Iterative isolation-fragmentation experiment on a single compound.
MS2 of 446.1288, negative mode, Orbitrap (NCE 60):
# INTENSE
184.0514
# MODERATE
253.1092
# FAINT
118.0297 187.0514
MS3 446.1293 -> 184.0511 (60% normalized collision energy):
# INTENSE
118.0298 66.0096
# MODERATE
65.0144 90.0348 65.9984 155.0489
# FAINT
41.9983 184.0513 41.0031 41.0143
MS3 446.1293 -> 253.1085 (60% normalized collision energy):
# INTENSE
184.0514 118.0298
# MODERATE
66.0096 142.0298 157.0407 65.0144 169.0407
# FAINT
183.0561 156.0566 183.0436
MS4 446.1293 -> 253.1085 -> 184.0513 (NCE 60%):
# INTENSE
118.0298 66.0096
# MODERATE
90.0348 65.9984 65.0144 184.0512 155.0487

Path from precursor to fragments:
C23H20N5O3S- -(C9H7NO2S)-> C14H13N4O- -(C4H7N)-> C10H6N3O-
Adduct	[M-H]-
Formula	C23H21N5O3S
Smiles	S=C(NCc1ccc2c(c1)OCO2)N1CCN(c2ncnc3c2oc2ccccc23)CC1
Name	Amuvatinib
